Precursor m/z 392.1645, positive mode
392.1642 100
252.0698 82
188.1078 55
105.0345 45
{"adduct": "[M+H]+", "formula": "C19H25N3O4S", "diagnostic_ions": "105.0345 = benzoyl", "smiles": "CC(C)c1cc(CNS(=O)(=O)C2CCCN(C(=O)c3ccccc3)C2)on1", "instrument": "Bruker timsTOF Pro 2", "collision_energy": "20 eV", "ccs": "185.8"}
